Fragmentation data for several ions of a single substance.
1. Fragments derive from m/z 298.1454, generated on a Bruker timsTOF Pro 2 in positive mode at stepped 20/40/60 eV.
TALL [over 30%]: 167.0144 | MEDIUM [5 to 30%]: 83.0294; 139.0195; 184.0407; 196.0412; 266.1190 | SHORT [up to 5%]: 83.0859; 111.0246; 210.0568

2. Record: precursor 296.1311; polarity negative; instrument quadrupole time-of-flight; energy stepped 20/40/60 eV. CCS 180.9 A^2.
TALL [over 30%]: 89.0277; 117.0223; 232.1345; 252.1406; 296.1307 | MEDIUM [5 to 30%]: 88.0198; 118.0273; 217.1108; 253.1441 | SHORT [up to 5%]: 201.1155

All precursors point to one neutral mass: 297.1381 from 298.1454 as [M+H]+; 297.1384 from 296.1311 as [M-H]-.
FORMULA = C15H20FNO4
FRAGMENTS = from the [M+H]+ precursor, 266.1190 C14H17FNO3+; 196.0412 C9H7FNO3+; 184.0407 C8H7FNO3+; 167.0144 C8H4FO3+; 139.0195 C7H4FO2+
SMILES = COC(CNC(=O)c1ccc(C(=O)O)cc1F)C(C)(C)C
